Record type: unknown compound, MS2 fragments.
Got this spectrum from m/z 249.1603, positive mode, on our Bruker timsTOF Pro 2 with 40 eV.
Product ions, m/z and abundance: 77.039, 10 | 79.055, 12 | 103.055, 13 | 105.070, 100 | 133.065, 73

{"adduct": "[M+H]+", "fragments": "133.065 C9H9O+; 105.070 C8H9+; 103.055 C8H7+; 77.039 C6H5+", "diagnostic_ions": "77.039 = phenyl", "formula": "C14H20N2O2", "rdbe": "6", "groups": "amide, primary amine, benzene ring, morpholine", "smiles": "Cc1ccc(C)c(C(=O)N2CCOC(CN)C2)c1", "name": "1-[4-(2,5-dimethylbenzoyl)morpholin-2-yl]methanamine"}
